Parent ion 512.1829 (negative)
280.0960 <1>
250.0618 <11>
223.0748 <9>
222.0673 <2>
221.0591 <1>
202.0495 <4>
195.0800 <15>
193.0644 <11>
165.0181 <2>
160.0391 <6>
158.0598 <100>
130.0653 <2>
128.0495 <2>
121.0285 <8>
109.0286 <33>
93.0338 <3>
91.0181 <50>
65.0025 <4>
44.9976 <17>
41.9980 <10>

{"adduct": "[M+HCOO]-", "candidate_formulas": "C28H25N3O4 (+0.4 ppm), C15H32F2N3O9P (+0.6 ppm), C17H36ClF2N3O3S2 (-1.7 ppm); 117 CHNOPSFCl formulas within 5 ppm", "formula": "C28H25N3O4", "precursor_ion": "C29H26N3O6-", "fragments": "44.9976 CHO2-, 41.9980 CNO-", "diagnostic_ions": "41.9980 = cyanate", "smiles": "CN1C(=O)c2ccccc2C(C(=O)NCCc2c[nH]c3ccccc23)C1c1ccc2c(c1)OCO2", "instrument": "Orbitrap ID-X", "collision_energy": "NCE 60"}
